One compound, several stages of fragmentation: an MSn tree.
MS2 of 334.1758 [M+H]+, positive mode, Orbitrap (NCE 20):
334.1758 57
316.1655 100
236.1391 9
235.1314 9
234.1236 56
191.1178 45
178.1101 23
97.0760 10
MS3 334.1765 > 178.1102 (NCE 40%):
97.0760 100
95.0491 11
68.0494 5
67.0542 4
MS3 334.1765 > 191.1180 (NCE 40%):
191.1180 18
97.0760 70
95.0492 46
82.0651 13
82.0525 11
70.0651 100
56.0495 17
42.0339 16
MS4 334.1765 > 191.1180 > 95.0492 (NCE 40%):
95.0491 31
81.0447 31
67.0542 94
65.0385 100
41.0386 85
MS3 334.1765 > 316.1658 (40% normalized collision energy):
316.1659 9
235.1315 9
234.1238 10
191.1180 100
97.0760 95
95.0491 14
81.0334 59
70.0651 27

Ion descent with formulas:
C17H24N3O4+ -(C7H10NO3)-> C10H14N2O+
C17H24N3O4+ -(C6H9NO3)-> C11H15N2O+ -(C5H8N2)-> C6H7O+
C17H24N3O4+ -(H2O)-> C17H22N3O3+
Based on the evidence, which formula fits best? C17H23N3O4
What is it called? 2-(4-(2-(furan-2-yl)-2-hydroxyethyl)piperazin-1-yl)-N-(furan-2-ylmethyl)acetamide
Molecular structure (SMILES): C(O)(CN1CCN(CC(=O)NCc2ccco2)CC1)c1ccco1
